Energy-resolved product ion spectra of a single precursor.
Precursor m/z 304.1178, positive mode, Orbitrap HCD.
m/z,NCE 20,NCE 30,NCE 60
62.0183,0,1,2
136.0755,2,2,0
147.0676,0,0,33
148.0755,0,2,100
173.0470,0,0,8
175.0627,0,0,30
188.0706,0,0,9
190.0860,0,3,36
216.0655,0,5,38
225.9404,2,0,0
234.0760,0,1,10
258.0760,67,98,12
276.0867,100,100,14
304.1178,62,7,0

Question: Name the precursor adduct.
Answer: [M+H]+
Question: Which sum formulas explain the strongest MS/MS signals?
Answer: 276.0867 C14H14NO5+; 258.0760 C14H12NO4+; 216.0655 C12H10NO3+; 190.0860 C11H12NO2+
Question: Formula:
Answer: C16H17NO5
Question: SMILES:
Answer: CCOC(=O)c1c(O)cc(=O)n(-c2ccc(OC)cc2)c1C
